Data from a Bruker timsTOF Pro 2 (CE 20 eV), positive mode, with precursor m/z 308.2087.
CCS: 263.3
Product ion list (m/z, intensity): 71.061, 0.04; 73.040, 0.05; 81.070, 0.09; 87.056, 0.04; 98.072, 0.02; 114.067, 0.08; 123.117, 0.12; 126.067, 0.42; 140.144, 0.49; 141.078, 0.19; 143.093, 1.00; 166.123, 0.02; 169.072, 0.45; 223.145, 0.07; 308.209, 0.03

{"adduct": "[M+H]+", "neutral_mass": "307.2008", "precursor_ion": "C15H26N5O2+", "fragments": "169.072 C6H9N4O2+; 143.093 C5H11N4O+; 141.078 C5H9N4O+; 140.144 C9H18N+; 126.067 C5H8N3O+", "formula": "C15H25N5O2", "rdbe": "6", "groups": "urea", "smiles": "O=C(NCc1nc(N(C)C)no1)NC1CC1C1CCCCC1"}
